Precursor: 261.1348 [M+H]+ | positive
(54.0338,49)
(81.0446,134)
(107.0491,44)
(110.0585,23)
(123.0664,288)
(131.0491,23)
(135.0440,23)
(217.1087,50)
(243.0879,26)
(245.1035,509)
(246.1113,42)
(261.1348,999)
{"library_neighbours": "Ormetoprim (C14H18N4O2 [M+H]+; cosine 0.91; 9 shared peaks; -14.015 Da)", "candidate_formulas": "C13H16N4O2 (+0.8 ppm), C13H24OS2 (+2.6 ppm), C8H19F3N4S (-2.8 ppm), C10H20ClF3N2 (+3.1 ppm); 6 CHNOPSFCl formulas within 5 ppm", "formula": "C13H16N4O2", "class": "Methoxybenzenes", "smiles": "COc1ccc(Cc2cnc(N)nc2N)cc1OC", "name": "Diaveridine", "instrument": "Orbitrap ID-X, MSn scans merged into one pseudo-MS2", "collision_energy": "stepped or merged NCE 15/20/40/45/60"}
